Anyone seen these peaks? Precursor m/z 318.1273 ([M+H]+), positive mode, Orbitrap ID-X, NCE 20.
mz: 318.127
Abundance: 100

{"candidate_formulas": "C16H19N3O2S (+0.7 ppm), C16H16F5N (-0.8 ppm), C13H17F6NO (-4.4 ppm), C10H22Cl2FN5O (+4.7 ppm); 24 CHNOPSFCl formulas within 5 ppm", "formula": "C16H19N3O2S"}
